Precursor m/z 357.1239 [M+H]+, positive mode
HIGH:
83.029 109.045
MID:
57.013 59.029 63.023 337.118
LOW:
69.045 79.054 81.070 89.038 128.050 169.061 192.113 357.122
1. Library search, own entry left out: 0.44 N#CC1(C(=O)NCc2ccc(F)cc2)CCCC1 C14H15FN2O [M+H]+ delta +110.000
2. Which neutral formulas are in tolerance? C16H21ClF4O2 (0.0 ppm), C19H17FN2O4 (-1.7 ppm), C14H20F4N2O2S (-4.3 ppm); 51 CHNOPSFCl formulas within 5 ppm
3. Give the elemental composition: C19H17FN2O4
4. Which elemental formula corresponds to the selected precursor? C19H18FN2O4+
5. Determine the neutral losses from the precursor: FH (hydrogen fluoride) to 337.118
6. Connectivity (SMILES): Cn1cc(OCc2ccc(F)cc2)c(=O)cc1C(=O)NCc1ccco1
7. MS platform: Orbitrap ID-X, MSn scans merged into one pseudo-MS2
8. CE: merged NCE 20/30/40/60
